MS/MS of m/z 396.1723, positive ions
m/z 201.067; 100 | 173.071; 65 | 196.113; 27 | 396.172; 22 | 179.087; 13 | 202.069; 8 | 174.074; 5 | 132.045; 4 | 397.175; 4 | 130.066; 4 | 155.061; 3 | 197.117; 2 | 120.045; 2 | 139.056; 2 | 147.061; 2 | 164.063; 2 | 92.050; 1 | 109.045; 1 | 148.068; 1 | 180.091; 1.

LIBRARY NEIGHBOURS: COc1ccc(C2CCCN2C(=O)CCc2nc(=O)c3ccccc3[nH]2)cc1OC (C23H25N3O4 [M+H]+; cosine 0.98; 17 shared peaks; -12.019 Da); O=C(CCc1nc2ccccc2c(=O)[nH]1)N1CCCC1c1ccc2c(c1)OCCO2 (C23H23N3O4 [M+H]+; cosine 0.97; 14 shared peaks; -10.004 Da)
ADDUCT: [M+H]+
CANDIDATE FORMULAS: C16H30ClN3O4S (+1.2 ppm), C22H22FN3O3 (+1.3 ppm), C10H25F3N7O4P (-1.9 ppm), C12H28F2N3O7P (+4.4 ppm), C20H21F4N3O (+7.5 ppm); 102 CHNOPSFCl formulas within 10 ppm
FORMULA: C22H22FN3O3
SMILES: COc1ccc(C2CCCN2C(=O)CCc2nc3ccccc3c(=O)[nH]2)cc1F
INSTRUMENT: Bruker timsTOF Pro 2
COLLISION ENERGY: stepped 20/40/60 eV
CCS: 197.8
